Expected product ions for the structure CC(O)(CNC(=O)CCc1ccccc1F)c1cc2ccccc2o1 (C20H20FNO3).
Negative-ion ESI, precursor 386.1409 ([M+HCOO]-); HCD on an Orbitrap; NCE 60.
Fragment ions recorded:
strong (>30%): 44.9976
medium (5-30%): 117.0339 [C8H5O-] 146.0604 [C9H8NO-] 160.0758 [C10H10NO-]
weak (<5%): 158.0601 [C10H8NO-] 184.0759 [C12H10NO-]
